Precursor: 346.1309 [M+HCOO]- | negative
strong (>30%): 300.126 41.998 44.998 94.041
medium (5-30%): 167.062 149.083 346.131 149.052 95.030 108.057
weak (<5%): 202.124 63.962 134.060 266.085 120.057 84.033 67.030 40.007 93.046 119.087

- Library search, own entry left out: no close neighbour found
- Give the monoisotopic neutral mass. 301.1339
- Anyone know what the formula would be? C15H16FN5O
- Does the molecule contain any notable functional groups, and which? urea; benzene ring; aryl fluoride
- Best-matching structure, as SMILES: O=C(NCc1ccc(F)cc1)NC1CN(c2cnccn2)C1
- MS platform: Orbitrap ID-X, MSn scans merged into one pseudo-MS2
- CE: merged NCE 15/20/40/60
